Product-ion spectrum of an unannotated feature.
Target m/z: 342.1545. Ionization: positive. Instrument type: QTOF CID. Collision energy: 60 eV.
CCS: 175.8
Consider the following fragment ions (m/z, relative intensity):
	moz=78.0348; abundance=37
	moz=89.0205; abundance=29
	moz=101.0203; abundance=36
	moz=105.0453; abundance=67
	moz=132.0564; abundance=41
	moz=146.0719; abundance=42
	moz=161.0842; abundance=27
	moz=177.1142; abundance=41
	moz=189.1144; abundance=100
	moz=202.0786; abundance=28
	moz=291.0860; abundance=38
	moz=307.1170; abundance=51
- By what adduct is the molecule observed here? [M+H]+
- Neutral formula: C15H18F3N5O
- Which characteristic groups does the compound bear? amide; aniline nitrogen; nitrile; pyrrolidine; trifluoromethyl
- Output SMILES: CCc1nnc(N2CC(C(N)=O)C(C(F)(F)F)C2)c(C#N)c1CC
- Name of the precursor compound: (3S,4S)-1-(4-cyano-5,6-diethylpyridazin-3-yl)-4-(trifluoromethyl)pyrrolidine-3-carboxamide
